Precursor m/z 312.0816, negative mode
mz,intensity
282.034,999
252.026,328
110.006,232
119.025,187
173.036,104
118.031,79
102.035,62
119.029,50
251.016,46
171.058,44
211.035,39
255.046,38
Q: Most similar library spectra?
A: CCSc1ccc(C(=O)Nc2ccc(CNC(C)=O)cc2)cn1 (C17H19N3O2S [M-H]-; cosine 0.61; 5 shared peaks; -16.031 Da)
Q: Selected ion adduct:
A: [M-H]-
Q: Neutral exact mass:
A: 313.0885
Q: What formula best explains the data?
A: C16H15N3O2S
Q: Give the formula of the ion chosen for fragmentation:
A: C16H14N3O2S-
Q: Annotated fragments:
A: 282.034 C14H8N3O2S-; 119.025 C6H3N2O-; 110.006 C5H4NS-
Q: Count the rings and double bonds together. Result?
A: 11
Q: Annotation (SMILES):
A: CCSc1ccc(C(=O)Nc2ccc3c(c2)C(=O)NC3)cn1
Q: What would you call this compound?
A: 6-(ethylsulfanyl)-N-(3-oxo-2,3-dihydro-1H-isoindol-5-yl)pyridine-3-carboxamide
Q: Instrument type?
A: Bruker timsTOF Pro 2
Q: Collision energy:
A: 60 eV
Q: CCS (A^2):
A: 204.7
